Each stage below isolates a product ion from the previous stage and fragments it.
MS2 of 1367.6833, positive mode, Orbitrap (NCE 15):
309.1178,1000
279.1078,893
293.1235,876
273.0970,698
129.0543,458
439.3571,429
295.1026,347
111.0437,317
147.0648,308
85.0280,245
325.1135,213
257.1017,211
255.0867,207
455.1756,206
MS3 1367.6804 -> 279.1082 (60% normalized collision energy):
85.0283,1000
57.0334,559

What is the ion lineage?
C65H107O30+ -(C54H88O22)-> C11H19O8+
{"adduct": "[M+H]+", "formula": "C65H106O30", "np_class": "Terpenoids > Triterpenoids > Oleanane triterpenoids", "smiles": "C1(C)OC(OC2C(CO)OC(OCC3OC(OC(=O)C45CCC(C)(C)CC4C4=CCC6C7(C)CCC(OC8OCC(OC9OC(CO)C(O)C(O)C9O)C(O)C8OC8OC(C)C(O)C(O)C8O)C(C)(C)C7CCC6(C)C4(C)CC5)C(O)C(O)C3O)C(O)C2O)C(O)C(O)C1O", "name": "Hederacolchiside E"}
